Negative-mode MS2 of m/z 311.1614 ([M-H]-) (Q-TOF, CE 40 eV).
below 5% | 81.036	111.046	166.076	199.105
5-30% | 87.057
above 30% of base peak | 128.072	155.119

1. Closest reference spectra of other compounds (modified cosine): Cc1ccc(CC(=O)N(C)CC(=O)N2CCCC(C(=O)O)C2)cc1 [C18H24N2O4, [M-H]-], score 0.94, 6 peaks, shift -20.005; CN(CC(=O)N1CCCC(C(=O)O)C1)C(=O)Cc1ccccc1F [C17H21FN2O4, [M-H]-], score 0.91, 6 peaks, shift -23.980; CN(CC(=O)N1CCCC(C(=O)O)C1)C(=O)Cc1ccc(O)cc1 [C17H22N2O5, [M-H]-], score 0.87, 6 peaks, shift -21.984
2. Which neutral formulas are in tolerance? C15H24N2O5 (+0.5 ppm), C18H23F3O (-4.6 ppm), C16H25FN2OS (+4.8 ppm), C13H29FN2OS2 (-5.9 ppm), C19H24N2S (+8.5 ppm); 29 CHNOPSFCl formulas within 10 ppm
3. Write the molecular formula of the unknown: C15H24N2O5
4. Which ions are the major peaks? 155.119 C8H15N2O-, 128.072 C6H10NO2-, 87.057 C3H7N2O-
5. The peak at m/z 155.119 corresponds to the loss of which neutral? C7H8O4
6. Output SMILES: CN(CC(=O)N1CCCC(C(=O)O)C1)C(=O)CC1CCCO1
